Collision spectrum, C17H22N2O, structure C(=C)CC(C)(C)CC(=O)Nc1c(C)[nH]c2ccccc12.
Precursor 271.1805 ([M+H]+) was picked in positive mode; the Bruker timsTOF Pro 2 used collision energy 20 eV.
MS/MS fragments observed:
| m/z | rel. int. | ion |
|---|---|---|
| 83.086 | 4 | C6H11+ |
| 97.101 | 2 | C7H13+ |
| 125.096 | 6 | C8H13O+ |
| 130.066 | 97 | C9H8N+ |
| 145.076 | 9 | C9H9N2+ |
| 147.092 | 98 | C9H11N2+ |
| 173.072 | 3 | C10H9N2O+ |
| 271.181 | 100 | C17H23N2O+ |
Collision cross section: 165.8
